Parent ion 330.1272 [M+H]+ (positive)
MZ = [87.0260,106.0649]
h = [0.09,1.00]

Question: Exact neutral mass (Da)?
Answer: 329.1198
Question: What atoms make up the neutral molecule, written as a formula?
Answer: C17H19N3O2S
Question: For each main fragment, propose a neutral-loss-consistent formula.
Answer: 106.0649 C7H8N+; 87.0260 C4H7S+
Question: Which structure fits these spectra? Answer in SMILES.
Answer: O=C(NCCc1ccncc1)c1ccc(OC2CCSC2)nc1
Question: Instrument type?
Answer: Orbitrap ID-X
Question: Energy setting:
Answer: NCE 60
